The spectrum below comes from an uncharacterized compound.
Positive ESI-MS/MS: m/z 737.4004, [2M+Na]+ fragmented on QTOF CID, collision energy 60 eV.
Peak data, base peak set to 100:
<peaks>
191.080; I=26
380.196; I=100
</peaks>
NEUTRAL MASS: 357.2052
PRECURSOR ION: C40H54N6NaO6+
FORMULA: C20H27N3O3
RDBE: 9
SMILES: COc1ccc2c(c1)C1(CC1)CN(C(=O)NCC1CCN(C)C(=O)C1)C2
